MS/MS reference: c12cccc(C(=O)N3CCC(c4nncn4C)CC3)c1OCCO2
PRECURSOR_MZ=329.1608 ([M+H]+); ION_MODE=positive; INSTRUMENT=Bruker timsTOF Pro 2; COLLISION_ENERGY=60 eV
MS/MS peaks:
- + <5%: 91.0183 [C6H3O+]	93.0335 [C6H5O+]	119.0128 [C7H3O2+]
- ++ 5-30%: 77.0388 [C6H5+]	79.0183 [C5H3O+]	79.0547 [C6H7+]	107.0496 [C7H7O+]	121.0287 [C7H5O2+]	135.0444 [C8H7O2+]	137.0235 [C7H5O3+]
- +++ >30%: 107.0131 [C6H3O2+]	163.0395 [C9H7O3+]
CCS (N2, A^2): 174.3
